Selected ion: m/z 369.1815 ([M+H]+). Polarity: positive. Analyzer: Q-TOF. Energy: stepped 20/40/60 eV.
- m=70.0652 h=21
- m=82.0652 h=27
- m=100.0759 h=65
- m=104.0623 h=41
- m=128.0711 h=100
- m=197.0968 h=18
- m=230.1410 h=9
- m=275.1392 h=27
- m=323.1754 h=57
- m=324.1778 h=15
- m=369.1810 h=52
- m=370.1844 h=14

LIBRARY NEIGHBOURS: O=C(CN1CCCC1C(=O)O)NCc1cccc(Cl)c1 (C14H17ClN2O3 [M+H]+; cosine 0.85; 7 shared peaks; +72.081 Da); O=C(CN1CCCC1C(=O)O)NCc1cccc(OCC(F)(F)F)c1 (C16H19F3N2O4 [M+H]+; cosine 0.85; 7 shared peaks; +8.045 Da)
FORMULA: C21H24N2O4
NEUTRAL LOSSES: CH2O2 (formic acid (or H2O + CO)) to 323.1754
DIAGNOSTIC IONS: 70.0652 = pyrrolinium (proline/pyrrolidine immonium)
SMILES: O=C(CN1CCCC1C(=O)O)NCc1ccc(COc2ccccc2)cc1
